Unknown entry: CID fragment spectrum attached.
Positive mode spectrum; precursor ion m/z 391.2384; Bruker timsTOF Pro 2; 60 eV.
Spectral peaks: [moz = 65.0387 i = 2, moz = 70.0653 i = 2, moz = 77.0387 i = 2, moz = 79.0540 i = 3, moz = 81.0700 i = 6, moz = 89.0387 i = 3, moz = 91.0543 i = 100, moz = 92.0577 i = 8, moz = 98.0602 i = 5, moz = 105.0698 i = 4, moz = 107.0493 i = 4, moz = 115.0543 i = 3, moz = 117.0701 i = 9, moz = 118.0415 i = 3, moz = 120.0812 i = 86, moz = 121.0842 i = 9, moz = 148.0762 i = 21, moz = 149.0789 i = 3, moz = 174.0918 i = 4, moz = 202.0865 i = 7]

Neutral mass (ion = [M+H]+): 391.2384 - 1.0073 = 390.2311 Da.
Neutral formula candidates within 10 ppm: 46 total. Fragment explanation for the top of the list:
C16H32FN6O2P +0.7 ppm, 93%
C25H30N2O2 +1.0 ppm, 96%
C22H31FN2O3 -1.9 ppm, 96%
C15H28F2N8O2 +2.0 ppm, 92%
C22H34N2O2S -7.6 ppm, 96%
Equal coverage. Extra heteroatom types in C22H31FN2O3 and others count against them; C25H30N2O2 stands (+1.0 ppm, RDBE 12).
Sub-formulas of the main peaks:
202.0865 C12H12NO2+, loss of C13H19N
148.0762 C9H10NO+, loss of C16H21NO
120.0812 C8H10N+, loss of C17H21NO2
117.0701 C9H9+, loss of C16H22N2O2
107.0493 C7H7O+, loss of C18H24N2O
105.0698 C8H9+, loss of C17H22N2O2
98.0602 C5H8NO+, loss of C20H23NO
91.0543 C7H7+, loss of C18H24N2O2; benzyl/tropylium
81.0700 C6H9+, loss of C19H22N2O2
Portions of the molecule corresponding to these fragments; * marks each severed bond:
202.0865 *C(=O)c1ccc(CN2CCCC2=O)cc1
148.0762 *Cc1ccc(C(=O)N(*)C)cc1
117.0701 *CCC(*)c1ccccc1
107.0493 *C(=O)c1ccc(*)cc1
Everything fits CN(C(=O)c1ccc(CN2CCCC2=O)cc1)C1CCCCC1c1ccccc1, a C25H30N2O2 molecule.
